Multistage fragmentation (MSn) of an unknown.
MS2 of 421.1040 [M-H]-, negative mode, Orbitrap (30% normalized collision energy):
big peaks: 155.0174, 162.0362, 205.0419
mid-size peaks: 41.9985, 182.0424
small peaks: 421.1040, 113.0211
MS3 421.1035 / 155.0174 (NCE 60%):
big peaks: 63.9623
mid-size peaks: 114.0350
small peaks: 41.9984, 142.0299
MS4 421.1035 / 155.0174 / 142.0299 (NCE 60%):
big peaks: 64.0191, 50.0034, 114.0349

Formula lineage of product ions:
C20H19F2N2O4S-, minus C13H12F2N2O2 gives C7H7O2S-
1. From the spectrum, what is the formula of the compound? C20H20F2N2O4S
2. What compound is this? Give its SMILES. Cc1ccc(S(=O)(=O)CCCN2C(=O)NC(C)(c3ccc(F)cc3F)C2=O)cc1
